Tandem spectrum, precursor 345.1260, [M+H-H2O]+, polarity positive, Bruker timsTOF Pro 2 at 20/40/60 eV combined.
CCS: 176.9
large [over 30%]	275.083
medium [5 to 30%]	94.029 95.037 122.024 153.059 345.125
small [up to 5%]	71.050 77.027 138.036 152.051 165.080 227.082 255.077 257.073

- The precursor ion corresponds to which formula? C18H21N2O3S+
- What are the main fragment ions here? 275.083 C14H15N2O2S+; 95.037 C5H5NO+; 94.029 C5H4NO+
- Fragment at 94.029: C5H4NO+
- Going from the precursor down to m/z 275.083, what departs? C4H6O
- Chemical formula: C18H22N2O4S
- rdbe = 9
- Please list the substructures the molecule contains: carboxylic acid; methoxy; tertiary amine; benzene ring; thiazole
- Deduced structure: COc1cc2c(cc1OC)C(CC(=O)O)N(Cc1csc(C)n1)CC2
